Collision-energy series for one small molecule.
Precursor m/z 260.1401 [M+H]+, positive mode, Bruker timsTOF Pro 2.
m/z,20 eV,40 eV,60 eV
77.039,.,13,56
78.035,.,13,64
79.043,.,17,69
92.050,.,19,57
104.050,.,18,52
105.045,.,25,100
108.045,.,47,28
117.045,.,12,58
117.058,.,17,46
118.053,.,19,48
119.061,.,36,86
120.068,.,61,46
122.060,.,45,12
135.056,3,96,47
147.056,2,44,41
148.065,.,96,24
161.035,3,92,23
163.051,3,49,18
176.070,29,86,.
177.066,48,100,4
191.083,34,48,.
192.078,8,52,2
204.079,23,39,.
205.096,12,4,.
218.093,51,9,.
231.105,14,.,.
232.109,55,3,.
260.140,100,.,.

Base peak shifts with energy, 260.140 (C14H18N3O2+) first, then 105.045 (C6H5N2+) at the top of the ramp.
Which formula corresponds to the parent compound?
C14H17N3O2
Elucidated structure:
CCN(C(=O)c1cc(C)nc2onc(C)c12)C1CC1
